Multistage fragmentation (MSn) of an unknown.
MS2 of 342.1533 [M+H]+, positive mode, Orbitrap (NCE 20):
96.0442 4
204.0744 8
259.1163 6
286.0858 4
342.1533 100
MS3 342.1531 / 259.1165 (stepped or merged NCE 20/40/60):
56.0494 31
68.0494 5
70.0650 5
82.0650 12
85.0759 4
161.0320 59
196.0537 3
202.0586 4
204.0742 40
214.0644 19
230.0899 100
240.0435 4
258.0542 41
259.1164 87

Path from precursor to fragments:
C15H19F3N5O+, minus C4H5NO gives C11H14F3N4+
1. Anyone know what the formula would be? C15H18F3N5O
2. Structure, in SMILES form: C1CN(c2cc(C(F)(F)F)nc(C)n2)CCN1Cc1cc(C)no1
3. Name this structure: 2-methyl-4-{4-[(3-methyl-1,2-oxazol-5-yl)methyl]piperazin-1-yl}-6-(trifluoromethyl)pyrimidine
